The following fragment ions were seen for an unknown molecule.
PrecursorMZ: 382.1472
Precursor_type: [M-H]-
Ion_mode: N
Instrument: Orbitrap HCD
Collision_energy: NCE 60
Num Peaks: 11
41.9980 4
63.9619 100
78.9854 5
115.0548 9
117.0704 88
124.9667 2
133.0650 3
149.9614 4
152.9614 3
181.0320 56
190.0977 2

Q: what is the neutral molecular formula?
C22H25NO3S
SMILES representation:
Cc1cccc(C2(NC(=O)C3CCS(=O)(=O)c4ccccc43)CCCC2)c1
